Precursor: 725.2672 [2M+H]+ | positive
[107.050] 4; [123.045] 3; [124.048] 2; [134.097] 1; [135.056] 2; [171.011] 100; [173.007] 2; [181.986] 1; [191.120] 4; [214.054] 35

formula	C18H22N2O4S
fragments	214.054 C9H12NO3S+, 171.011 C7H7O3S+, 107.050 C7H7O+
smiles	COc1ccc(S(=O)(=O)N(C)CC(=O)Nc2c(C)cccc2C)cc1
name	N-(2,6-dimethylphenyl)-2-(N-methyl-4-methoxybenzenesulfonamido)acetamide
instrument	Bruker timsTOF Pro 2
collision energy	60 eV
ccs	263.1
